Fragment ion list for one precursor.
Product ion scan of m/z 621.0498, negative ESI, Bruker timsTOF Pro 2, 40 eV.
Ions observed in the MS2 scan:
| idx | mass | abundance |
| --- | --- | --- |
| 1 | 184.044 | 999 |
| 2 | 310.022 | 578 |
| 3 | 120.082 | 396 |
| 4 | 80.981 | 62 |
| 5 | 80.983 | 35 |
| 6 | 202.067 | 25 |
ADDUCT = [2M-H]-
FORMULA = C13H13NO4S2
SMILES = Cc1ccc(NS(=O)(=O)c2cc(C(=O)O)cs2)cc1C
